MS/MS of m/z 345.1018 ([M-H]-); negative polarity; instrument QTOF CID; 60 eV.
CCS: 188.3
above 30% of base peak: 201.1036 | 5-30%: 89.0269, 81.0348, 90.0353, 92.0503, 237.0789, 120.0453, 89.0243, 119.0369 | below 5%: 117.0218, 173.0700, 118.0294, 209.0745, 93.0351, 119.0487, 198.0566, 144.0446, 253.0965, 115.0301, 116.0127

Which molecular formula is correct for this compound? C18H19ClN2O3. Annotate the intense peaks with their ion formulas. 201.1036 C12H13N2O-; 89.0269 C6H3N-; 81.0348 C5H5O-. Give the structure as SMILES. Cc1occc1C(=O)Nc1ccc(C(=O)N2CCCCC2)c(Cl)c1.
